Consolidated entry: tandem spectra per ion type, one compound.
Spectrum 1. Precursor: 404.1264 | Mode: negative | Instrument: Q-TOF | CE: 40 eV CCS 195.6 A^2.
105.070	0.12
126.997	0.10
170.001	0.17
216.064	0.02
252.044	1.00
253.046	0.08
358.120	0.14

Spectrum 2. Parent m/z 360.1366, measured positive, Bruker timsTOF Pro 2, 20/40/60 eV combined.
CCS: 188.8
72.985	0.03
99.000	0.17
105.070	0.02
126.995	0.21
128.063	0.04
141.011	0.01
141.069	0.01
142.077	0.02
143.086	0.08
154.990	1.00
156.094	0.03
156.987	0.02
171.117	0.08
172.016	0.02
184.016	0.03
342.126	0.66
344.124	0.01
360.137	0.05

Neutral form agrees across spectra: 359.1282 from 404.1264 as [M+HCOO]-, 359.1293 from 360.1366 as [M+H]+.
- Based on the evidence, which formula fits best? C20H22ClNO3
- Give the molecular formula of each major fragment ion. from the [M+H]+ precursor, 342.126 C20H21ClNO2+, 171.117 C13H15+, 154.990 C7H4ClO2+, 126.995 C6H4ClO+, 99.000 C5H4Cl+
- What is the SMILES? N1(C(=O)c2cc(O)ccc2Cl)CCC(O)(Cc2cccc(C)c2)CC1
- Compound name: 1-(2-chloro-5-hydroxybenzoyl)-4-[(3-methylphenyl)methyl]piperidin-4-ol
